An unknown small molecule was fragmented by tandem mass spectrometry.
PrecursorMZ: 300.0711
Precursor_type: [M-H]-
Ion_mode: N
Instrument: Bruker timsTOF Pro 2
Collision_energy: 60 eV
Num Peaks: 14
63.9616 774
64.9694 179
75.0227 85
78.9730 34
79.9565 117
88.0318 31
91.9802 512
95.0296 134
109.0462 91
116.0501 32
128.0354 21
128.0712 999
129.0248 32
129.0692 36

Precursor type [M-H]-; M(neutral) = 300.0711 + 1.0073 = 301.0784 Da.
Got 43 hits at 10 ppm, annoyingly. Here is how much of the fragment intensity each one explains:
C13H16FNO4S -0.1 ppm, 100%
C7H17FN5O3PS +3.3 ppm, 100%
C16H15NO3S +3.7 ppm, 93%
C10H17F2NO5S -3.9 ppm, 94%
C11H15F4NO2S +8.0 ppm, 94%
Result: C13H16FNO4S (-0.1 ppm, RDBE 6). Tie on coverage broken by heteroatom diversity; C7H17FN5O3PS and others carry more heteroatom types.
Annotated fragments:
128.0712 C6H10NO2-, loss of C7H5FO2S
95.0296 C6H4F-, loss of C7H11NO4S
91.9802 CH2NO2S-, loss of C12H13FO2
64.9694 HO2S-, loss of C13H14FNO2
63.9616 O2S-, loss of C13H15FNO2
Rough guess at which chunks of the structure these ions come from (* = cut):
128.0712 *N1CCCC(C(=O)O)C1
95.0296 *c1cccc(F)c1
What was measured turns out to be C1CCN(S(=O)(=O)Cc2cccc(F)c2)CC1C(=O)O, i.e. C13H16FNO4S.
